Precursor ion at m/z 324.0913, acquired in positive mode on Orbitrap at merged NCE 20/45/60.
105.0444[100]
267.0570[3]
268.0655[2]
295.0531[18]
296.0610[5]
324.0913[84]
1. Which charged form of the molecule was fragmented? [M+H]+
2. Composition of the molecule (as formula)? C16H13N5OS
3. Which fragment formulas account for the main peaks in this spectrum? 296.0610 C14H10N5OS+; 295.0531 C14H9N5OS+
4. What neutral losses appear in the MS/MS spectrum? C2H4 (ethylene) to 296.0610
5. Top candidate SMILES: CCOc1ccccc1-c1nn2c(-c3ccncc3)nnc2s1
